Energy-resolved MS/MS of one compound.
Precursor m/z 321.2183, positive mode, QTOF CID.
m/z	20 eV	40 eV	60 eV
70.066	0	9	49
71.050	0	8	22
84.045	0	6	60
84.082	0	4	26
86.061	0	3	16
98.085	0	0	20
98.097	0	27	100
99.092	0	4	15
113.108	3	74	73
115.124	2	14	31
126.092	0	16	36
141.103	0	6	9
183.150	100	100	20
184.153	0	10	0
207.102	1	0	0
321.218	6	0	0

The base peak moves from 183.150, C10H19N2O+, at the lowest energy to 98.097, C6H12N+, at the highest.
Adduct	[M+H]+
Fragments	183.150 C10H19N2O+; 126.092 C7H12NO+; 115.124 C6H15N2+; 113.108 C6H13N2+; 99.092 C5H11N2+; 98.097 C6H12N+; 98.085 C5H10N2+; 86.061 C4H8NO+
Formula	C18H28N2O3
Smiles	CCOc1ccccc1OCCCC(=O)N1CC(C)NC(C)C1
